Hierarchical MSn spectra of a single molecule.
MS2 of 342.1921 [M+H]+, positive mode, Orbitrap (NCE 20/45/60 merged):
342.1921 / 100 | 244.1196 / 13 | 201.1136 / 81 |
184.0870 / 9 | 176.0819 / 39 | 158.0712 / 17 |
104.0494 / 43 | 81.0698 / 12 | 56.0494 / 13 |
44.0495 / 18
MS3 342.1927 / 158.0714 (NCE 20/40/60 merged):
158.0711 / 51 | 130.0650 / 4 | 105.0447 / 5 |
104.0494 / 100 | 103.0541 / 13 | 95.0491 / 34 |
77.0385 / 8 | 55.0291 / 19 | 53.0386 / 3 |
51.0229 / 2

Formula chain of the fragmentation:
C18H24N5O2+, minus C9H16N2O2 gives C9H8N3+
Suggest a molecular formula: C18H23N5O2
SMILES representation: O=C(NC1CCC(O)CC1)N1CCn2c(nnc2-c2ccccc2)C1
